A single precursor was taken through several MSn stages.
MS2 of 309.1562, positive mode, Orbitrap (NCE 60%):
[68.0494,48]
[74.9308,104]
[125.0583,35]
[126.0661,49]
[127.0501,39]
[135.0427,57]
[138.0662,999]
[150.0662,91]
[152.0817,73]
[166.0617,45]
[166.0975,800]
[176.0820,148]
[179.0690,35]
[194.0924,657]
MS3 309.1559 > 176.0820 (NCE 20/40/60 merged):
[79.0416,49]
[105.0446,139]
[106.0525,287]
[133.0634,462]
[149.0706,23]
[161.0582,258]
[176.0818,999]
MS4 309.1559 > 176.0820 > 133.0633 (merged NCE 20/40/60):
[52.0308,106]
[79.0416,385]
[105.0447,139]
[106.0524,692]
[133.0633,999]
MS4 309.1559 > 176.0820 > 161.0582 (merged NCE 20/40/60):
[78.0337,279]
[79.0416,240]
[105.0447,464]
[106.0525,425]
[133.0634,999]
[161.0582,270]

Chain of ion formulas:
C14H21N4O4+ -(C5H11NO3)-> C9H10N3O+ -(C2H3O)-> C7H7N3+
C14H21N4O4+ -(C5H11NO3)-> C9H10N3O+ -(CH3)-> C8H7N3O+
ADDUCT	[M+H]+
FORMULA	C14H20N4O4
SMILES	COc1cnc(N2CCOC(C(=O)N3CCOCC3)C2)nc1
